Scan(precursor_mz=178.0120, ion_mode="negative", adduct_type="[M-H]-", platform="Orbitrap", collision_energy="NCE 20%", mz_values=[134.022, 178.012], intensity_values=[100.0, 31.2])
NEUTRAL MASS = 179.0194
FORMULA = C6H4F3NO2
FRAGMENTS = 134.022 C5H3F3N-
SMILES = FC(F)(F)c1ccc(C(=O)O)[nH]1
